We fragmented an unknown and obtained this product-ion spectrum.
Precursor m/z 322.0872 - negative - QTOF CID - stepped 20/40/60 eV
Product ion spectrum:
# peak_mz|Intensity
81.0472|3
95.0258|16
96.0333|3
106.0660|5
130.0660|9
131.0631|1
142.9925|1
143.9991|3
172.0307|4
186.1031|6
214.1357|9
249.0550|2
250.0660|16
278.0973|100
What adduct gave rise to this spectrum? [M-H]-. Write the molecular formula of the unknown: C14H17N3O4S. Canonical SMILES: O=S(=O)(Nc1cccc(CC(=O)O)c1)c1cn(CC)c(C)n1.
